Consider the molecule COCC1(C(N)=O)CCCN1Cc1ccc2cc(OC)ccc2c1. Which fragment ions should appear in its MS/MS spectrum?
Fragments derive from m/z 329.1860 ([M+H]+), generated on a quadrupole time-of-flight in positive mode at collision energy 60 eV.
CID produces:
ProductMz: 128.063,171.081,156.058,141.070,115.055,127.054
Abundance: 100,57,16,4,4,3
annotation: C10H8+,C12H11O+,C11H8O+,C11H9+,C9H7+,C10H7+
Collision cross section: 181.7
